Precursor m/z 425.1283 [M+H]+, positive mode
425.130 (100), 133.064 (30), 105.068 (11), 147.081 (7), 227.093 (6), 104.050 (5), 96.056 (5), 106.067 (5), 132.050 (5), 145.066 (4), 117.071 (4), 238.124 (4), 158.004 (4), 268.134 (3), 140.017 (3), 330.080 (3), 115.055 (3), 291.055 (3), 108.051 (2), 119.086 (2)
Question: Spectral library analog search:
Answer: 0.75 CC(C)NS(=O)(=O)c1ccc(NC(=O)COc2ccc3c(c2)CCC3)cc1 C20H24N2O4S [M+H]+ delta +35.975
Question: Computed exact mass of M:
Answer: 424.1205
Question: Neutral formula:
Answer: C21H20N4O4S
Question: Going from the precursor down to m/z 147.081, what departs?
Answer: C11H10N4O3S
Question: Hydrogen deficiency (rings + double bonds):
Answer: 14
Question: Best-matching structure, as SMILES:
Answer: O=C(COc1ccc2c(c1)CCC2)Nc1ccc(S(=O)(=O)Nc2ncccn2)cc1
Question: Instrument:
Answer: Bruker timsTOF Pro 2
Question: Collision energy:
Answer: 20/40/60 eV combined
Question: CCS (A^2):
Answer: 214.4
